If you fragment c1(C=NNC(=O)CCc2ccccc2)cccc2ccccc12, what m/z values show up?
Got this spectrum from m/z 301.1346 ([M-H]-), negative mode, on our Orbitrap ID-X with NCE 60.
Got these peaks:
41.998,100 CNO- / 52.019,48 C3H2N- / 130.065,7 C9H8N- / 131.050,3 C9H7O- / 141.070,39 / 148.076,6 C9H10NO- / 167.061,10 C11H7N2-
